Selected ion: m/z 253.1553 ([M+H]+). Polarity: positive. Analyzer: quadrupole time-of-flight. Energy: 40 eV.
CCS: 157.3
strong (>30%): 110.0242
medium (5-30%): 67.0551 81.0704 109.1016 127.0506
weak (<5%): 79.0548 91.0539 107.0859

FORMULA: C13H20N2O3
GROUPS: amide, alcohol
NAME: N-[1-(hydroxymethyl)-2,2-dimethylcyclopentyl]-4-methyl-1,2-oxazole-3-carboxamide
SMILES: Cc1conc1C(=O)NC1(CO)CCCC1(C)C
